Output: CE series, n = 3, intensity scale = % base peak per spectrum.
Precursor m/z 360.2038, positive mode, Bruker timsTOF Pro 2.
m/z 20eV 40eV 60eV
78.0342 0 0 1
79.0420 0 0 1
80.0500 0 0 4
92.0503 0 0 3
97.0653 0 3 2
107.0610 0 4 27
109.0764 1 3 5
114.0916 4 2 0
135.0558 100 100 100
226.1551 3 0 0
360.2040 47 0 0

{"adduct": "[M+H]+", "fragments": "135.0558 C7H7N2O+, 107.0610 C6H7N2+", "formula": "C18H25N5O3", "smiles": "Cc1ccncc1NC(=O)NC(c1nc(C(C)C)no1)C1CCOCC1"}
